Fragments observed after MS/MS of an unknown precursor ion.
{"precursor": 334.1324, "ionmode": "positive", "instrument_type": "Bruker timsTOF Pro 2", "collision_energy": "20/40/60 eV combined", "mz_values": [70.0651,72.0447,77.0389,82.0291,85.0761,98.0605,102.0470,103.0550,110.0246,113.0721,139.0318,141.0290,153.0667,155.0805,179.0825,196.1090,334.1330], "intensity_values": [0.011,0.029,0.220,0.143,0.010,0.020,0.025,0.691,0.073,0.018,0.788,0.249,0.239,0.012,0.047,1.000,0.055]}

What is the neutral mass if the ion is [M+H]+? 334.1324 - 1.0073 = 333.1251 Da.
Of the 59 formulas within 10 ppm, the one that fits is C17H20ClN3O2 (+2.2 ppm, RDBE 9).
Given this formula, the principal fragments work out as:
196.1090 C9H14N3O2+, loss of C8H7Cl
153.0667 C7H9N2O2+, loss of C10H12ClN
139.0318 C8H8Cl+, loss of C9H13N3O2
103.0550 C8H7+, loss of C9H14ClN3O2
77.0389 C6H5+, loss of C11H16ClN3O2; phenyl
Interpreted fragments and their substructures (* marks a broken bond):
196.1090 *N1CCN(C(=O)c2cc(C)no2)CC1
139.0318 *C(C)c1cccc(Cl)c1
103.0550 *c1cccc(C(*)C)c1
77.0389 *c1cccc(*)c1
Compound: Cc1cc(C(=O)N2CCN(C(C)c3cccc(Cl)c3)CC2)on1; Formula: C17H20ClN3O2
